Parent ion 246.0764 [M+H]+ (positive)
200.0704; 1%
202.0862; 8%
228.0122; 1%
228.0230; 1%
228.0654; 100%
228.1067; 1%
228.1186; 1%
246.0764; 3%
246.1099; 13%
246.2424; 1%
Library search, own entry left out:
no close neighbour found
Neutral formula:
C13H11NO4
Which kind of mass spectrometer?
Orbitrap ID-X
CE:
20% (normalized)
